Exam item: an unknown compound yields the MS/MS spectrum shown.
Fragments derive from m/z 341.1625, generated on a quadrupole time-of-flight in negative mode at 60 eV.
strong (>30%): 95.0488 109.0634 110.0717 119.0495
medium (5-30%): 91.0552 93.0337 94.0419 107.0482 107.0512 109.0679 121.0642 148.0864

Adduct [M-H]- -> M = 341.1625 + 1.0073 = 342.1698 Da
47 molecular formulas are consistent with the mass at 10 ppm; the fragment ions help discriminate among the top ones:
C11H22N10OS -0.3 ppm, 100%
C15H23FN4O4 -1.6 ppm, 100%
C18H22N4O3 +1.7 ppm, 100%
Parsimony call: C18H22N4O3 (+1.7 ppm, RDBE 10) beats C11H22N10OS, which covers the fragments equally but needs more heteroatom kinds.
Explaining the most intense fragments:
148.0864 C8H10N3-, loss of C10H11NO3
121.0642 C8H9O-, loss of C10H12N4O2
119.0495 C8H7O-, loss of C10H14N4O2
110.0717 C5H8N3-, loss of C13H13NO3
109.0679 C7H9O-, loss of C11H12N4O2
95.0488 C6H7O-, loss of C12H14N4O2
94.0419 C4H4N3-, loss of C14H17NO3
93.0337 C6H5O-, loss of C12H16N4O2
91.0552 C7H7-, loss of C11H14N4O3
These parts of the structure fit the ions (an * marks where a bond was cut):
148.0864 *C1CCc2nnc(CC)n2C1
94.0419 *c1nnc(CC)n1*
Pretty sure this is 3-(1,3-dioxaindan-5-yl)-N-{3-ethyl-5H,6H,7H,8H-[1,2,4]triazolo[4,3-a]pyridin-6-yl}propanamide, C18H22N4O3, SMILES CCc1nnc2n1CC(NC(=O)CCc1ccc3c(c1)OCO3)CC2.
